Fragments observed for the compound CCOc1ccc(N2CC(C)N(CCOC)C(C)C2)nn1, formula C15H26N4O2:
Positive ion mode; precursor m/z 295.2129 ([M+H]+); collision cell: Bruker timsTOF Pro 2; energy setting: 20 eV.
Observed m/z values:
116.108:72[C6H14NO+] 152.082:90[C7H10N3O+] 180.114:767[C9H14N3O+] 192.113:63[C10H14N3O+] 220.145:471[C12H18N3O+] 222.159:26[C12H20N3O+] 295.213:999[C15H27N4O2+]
